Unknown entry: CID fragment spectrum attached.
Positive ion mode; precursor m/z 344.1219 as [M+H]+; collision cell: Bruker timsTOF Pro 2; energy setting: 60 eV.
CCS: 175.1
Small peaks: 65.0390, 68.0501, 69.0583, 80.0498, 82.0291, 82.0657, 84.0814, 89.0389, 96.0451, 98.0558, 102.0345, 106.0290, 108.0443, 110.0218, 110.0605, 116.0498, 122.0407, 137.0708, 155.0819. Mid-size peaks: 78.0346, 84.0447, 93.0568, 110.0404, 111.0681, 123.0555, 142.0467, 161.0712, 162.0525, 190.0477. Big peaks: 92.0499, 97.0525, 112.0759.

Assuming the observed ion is [M+H]+, M is 344.1219 - 1.0073 = 343.1146 Da.
Taking C15H16F3N3O3 from the 72 candidates at 10 ppm (+0.7 ppm error, RDBE 8).
MS2 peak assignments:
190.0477 C8H7F3NO+, loss of C7H10N2O2
162.0525 C7H7F3N+, loss of C8H10N2O3
123.0555 C6H7N2O+, loss of C9H10F3NO2
112.0759 C6H10NO+, loss of C9H7F3N2O2
111.0681 C6H9NO+, loss of C9H8F3N2O2
97.0525 C5H7NO+, loss of C10H10F3N2O2
92.0499 C6H6N+, loss of C9H11F3N2O3
Fragmentation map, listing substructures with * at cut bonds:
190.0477 *Cc1cccnc1OCC(F)(F)F
123.0555 *NCc1cccnc1O*
112.0759 *c1oc(CC)nc1C
111.0681 *c1oc(CC)nc1C
Note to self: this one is CCc1nc(C)c(C(=O)NCc2cccnc2OCC(F)(F)F)o1, C15H16F3N3O3.
